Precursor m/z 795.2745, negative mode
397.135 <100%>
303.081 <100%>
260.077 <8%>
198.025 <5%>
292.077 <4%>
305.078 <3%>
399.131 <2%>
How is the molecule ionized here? [2M-H]-. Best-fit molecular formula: C20H22N4O3S. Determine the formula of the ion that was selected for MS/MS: C40H43N8O6S2-. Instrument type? Bruker timsTOF Pro 2. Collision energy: stepped 20/40/60 eV. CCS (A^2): 263.7.
